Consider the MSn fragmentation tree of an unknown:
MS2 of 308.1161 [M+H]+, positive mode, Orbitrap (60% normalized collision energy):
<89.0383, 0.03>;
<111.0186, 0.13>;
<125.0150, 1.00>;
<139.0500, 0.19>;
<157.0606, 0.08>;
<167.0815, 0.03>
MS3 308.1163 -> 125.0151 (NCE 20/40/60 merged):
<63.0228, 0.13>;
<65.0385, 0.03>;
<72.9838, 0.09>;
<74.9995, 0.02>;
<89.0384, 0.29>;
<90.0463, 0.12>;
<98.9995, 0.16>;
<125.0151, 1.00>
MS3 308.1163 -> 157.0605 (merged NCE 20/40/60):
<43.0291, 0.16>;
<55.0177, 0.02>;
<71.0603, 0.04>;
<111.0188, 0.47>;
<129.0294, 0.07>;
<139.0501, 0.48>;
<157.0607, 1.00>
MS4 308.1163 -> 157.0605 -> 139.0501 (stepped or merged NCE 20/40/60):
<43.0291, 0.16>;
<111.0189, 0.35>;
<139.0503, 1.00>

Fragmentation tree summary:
C15H19ClN3O2+ -(C8H13N3O2)-> C7H6Cl+
{"formula": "C15H18ClN3O2", "smiles": "Clc1ccc(CNC(=O)c2cn(CC)nc2OCC)cc1"}
